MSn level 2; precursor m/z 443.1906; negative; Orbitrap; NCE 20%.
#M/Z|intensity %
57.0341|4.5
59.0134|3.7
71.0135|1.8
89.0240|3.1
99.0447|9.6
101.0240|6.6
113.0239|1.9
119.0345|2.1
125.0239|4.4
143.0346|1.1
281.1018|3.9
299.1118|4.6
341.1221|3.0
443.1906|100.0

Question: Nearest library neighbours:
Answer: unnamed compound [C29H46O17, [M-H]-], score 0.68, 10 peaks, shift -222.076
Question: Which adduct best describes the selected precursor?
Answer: [M-H]-
Question: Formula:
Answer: C21H32O10
Question: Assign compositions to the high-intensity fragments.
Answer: 299.1118 C14H19O7-; 101.0240 C4H5O3-; 99.0447 C5H7O2-
Question: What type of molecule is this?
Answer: Lipids and lipid-like molecules > Prenol lipids > Sesquiterpenoids
Question: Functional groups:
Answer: carboxylic acid, alcohol, glycoside
Question: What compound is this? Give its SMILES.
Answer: CC(C=CC1(O)C2(C)COC1(C)CC(OC1OC(CO)C(O)C(O)C1O)C2)=CC(=O)O
